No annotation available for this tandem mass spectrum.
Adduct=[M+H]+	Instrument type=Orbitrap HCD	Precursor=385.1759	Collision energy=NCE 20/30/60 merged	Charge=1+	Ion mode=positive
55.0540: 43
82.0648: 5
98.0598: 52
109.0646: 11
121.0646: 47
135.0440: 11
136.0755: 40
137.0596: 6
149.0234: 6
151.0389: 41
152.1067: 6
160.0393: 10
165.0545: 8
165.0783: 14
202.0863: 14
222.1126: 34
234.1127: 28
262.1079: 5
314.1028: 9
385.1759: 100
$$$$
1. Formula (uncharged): C21H24N2O5
2. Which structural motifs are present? amide, methoxy, benzene ring, pyrrolidine
3. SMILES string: c1(NC(=O)COc2ccc(C(=O)N3CCCC3)cc2OC)ccc(OC)cc1
